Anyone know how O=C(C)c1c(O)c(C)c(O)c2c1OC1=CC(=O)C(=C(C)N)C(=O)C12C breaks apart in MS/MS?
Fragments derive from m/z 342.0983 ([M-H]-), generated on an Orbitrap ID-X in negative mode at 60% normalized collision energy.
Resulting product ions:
> 30 %: m/z 312.0504 [C16H10NO6-]
5–30 %: m/z 82.0292 [C4H4NO-] 231.0652 [C13H11O4-] 270.0399 286.0473 [C15H10O6-]
≤ 5 %: m/z 83.0132 269.0320 296.0191
